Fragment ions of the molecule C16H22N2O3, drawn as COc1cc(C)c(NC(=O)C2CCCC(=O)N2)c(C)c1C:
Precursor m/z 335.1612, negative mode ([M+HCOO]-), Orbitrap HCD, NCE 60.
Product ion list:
44.9979 55
148.0770 257
176.0720 1000
